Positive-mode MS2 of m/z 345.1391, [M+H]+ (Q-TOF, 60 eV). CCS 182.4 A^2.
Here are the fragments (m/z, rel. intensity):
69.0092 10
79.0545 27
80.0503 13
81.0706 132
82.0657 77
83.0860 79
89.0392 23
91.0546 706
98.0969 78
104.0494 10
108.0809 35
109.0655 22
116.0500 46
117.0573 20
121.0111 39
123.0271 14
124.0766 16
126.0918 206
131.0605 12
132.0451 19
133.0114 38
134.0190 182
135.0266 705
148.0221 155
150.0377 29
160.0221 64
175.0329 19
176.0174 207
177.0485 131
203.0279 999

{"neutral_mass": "344.1307", "precursor_ion": "C17H21N4O2S+", "fragments": "203.0279 C10H7N2OS+; 126.0918 C7H12NO+; 91.0546 C7H7+", "formula": "C17H20N4O2S", "rdbe": "10", "groups": "amide, urea, benzene ring, thiazole", "smiles": "NC(=O)C1CCCCC1NC(=O)Nc1nc(-c2ccccc2)cs1"}
